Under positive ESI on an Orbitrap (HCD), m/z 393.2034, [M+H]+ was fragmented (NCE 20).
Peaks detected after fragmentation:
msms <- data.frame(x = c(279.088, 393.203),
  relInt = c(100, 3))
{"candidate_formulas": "C21H24N6O2 (+0.1 ppm), C16H24F4N6O (+3.4 ppm), C18H30F2N2O3S (+4.1 ppm); 42 CHNOPSFCl formulas within 5 ppm", "formula": "C21H24N6O2", "fragments": "279.088 C15H11N4O2+", "smiles": "CCN1CCN(C(=O)c2ccc(NC(=O)c3nc(C)nc4[nH]ccc34)cc2)CC1"}
